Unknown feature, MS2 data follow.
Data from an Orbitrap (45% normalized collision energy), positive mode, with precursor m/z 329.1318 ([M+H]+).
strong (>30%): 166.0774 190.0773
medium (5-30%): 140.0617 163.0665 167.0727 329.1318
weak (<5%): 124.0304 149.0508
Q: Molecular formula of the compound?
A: C16H14F2N6
Q: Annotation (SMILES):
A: C1CN(c2ncnc3ccc(F)cc23)CCN1c1ncc(F)cn1
